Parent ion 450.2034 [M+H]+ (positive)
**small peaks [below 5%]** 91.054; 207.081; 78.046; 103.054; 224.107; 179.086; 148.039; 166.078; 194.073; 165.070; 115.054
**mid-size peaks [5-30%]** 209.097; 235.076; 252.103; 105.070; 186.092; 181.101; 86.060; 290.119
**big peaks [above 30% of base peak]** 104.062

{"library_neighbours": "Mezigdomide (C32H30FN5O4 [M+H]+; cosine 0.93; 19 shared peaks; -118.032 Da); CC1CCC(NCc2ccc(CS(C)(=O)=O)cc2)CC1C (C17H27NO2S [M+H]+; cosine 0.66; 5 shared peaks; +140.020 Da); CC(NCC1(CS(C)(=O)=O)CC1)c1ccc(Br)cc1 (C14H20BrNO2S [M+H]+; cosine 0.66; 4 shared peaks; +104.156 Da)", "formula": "C25H27N3O5", "fragments": "252.103 C16H14NO2+; 235.076 C16H11O2+; 209.097 C15H13O+; 105.070 C8H9+; 104.062 C8H8+", "class": "Isoindoles and derivatives", "smiles": "O=C1CCC(N2Cc3c(OCc4ccc(CN5CCOCC5)cc4)cccc3C2=O)C(=O)N1", "name": "Iberdomide", "instrument": "Orbitrap ID-X", "collision_energy": "NCE 60%"}
